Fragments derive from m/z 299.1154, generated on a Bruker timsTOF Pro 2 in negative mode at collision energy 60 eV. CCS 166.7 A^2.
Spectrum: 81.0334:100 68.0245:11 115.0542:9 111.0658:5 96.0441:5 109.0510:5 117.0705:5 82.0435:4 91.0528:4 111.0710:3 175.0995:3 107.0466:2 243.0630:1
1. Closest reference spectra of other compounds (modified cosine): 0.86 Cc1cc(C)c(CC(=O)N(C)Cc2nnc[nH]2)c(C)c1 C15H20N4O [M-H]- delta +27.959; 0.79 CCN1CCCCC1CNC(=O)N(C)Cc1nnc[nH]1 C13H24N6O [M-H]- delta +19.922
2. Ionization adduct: [M-H]-
3. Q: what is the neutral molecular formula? C15H16N4O3
4. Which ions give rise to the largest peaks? 117.0705 C9H9-; 115.0542 C9H7-; 111.0658 C4H7N4-; 109.0510 C4H5N4-; 96.0441 C5H6NO-; 81.0334 C5H5O-; 68.0245 C2H2N3-
5. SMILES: CN(Cc1nnc[nH]1)C(=O)C1(C)Cc2ccccc2C(=O)O1
